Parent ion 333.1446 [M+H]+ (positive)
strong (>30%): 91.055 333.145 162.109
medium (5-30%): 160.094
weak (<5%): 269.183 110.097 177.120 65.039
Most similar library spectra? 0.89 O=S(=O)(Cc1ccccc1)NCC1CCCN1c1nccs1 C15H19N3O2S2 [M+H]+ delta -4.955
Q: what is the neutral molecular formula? C15H22F2N2O2S
Top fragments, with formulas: 162.109 C8H14F2N+; 160.094 C8H12F2N+; 91.055 C7H7+
Any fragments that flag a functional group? 91.055 = benzyl/tropylium
Functional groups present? tertiary amine, sulfonamide, benzene ring, piperidine
Elucidated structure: O=S(=O)(Cc1ccccc1)NCC1CCN(CC(F)F)CC1
MS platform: Bruker timsTOF Pro 2
CE: stepped 20/40/60 eV
CCS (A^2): 169.6
